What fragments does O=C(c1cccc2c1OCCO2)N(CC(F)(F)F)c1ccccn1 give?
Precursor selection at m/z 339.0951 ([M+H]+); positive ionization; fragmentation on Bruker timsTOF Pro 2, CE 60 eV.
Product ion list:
163.040 | 924 = C9H7O3+
137.024 | 135 = C7H5O3+
135.045 | 119
107.050 | 214
107.014 | 999
79.056 | 116
77.040 | 216
CCS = 167.8
